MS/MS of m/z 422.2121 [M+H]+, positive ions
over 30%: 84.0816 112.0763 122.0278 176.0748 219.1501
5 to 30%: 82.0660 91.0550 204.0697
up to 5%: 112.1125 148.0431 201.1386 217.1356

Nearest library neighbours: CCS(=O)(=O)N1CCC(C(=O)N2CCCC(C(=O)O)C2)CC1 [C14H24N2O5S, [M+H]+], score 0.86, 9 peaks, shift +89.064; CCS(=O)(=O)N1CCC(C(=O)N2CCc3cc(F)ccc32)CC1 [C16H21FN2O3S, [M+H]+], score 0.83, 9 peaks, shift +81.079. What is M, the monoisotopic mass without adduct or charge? 421.2035. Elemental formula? C21H31N3O4S. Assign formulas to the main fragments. 219.1501 C13H19N2O+, 176.0748 C7H14NO2S+, 112.0763 C6H10NO+. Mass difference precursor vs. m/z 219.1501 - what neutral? C8H13NO3S. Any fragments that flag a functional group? 91.0550 = benzyl/tropylium, 84.0816 = tetrahydropyridinium (piperidine type). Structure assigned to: N-benzyl-1-[1-(ethanesulfonyl)piperidine-4-carbonyl]piperidine-4-carboxamide. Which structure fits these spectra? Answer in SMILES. CCS(=O)(=O)N1CCC(C(=O)N2CCC(C(=O)NCc3ccccc3)CC2)CC1. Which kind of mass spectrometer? Bruker timsTOF Pro 2. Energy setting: 40 eV. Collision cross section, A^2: 197.6.
